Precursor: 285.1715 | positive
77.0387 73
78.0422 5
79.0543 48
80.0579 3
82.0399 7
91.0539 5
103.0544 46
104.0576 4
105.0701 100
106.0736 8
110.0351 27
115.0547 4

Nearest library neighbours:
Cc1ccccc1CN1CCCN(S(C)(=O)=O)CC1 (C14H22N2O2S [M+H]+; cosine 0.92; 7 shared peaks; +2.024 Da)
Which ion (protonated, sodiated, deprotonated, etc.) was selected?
[M+H]+
Theoretical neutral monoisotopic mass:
284.1637
Assigned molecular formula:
C16H20N4O
What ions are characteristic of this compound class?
91.0539 = benzyl/tropylium; 77.0387 = phenyl
SMILES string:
CC(c1ccccc1)N(CC1CC1)C(=O)Nc1cn[nH]c1
Instrument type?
Bruker timsTOF Pro 2
Which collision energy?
60 eV
CCS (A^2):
167.5
